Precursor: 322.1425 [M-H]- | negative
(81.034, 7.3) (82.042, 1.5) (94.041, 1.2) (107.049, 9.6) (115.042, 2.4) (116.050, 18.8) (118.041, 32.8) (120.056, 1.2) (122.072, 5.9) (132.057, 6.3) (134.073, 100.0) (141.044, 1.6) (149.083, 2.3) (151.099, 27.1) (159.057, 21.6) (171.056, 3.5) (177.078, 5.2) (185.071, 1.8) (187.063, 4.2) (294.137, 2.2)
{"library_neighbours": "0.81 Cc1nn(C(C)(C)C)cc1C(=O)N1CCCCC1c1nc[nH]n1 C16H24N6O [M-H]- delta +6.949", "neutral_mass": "323.1495", "candidate_formulas": "C10H22ClF4N5 (-0.6 ppm), C16H17N7O (+1.0 ppm), C18H23F2NS (-6.7 ppm), C16H22FN3OS (+9.3 ppm); 35 CHNOPSFCl formulas within 10 ppm", "formula": "C16H17N7O", "fragments": "151.099 C7H11N4-, 134.073 C7H8N3-, 118.041 C6H4N3-", "rdbe": "12", "smiles": "O=C(c1ccc(-n2ccnn2)cc1)N1CCCCC1c1nnc[nH]1", "instrument": "Bruker timsTOF Pro 2", "collision_energy": "40 eV", "ccs": "181.1"}
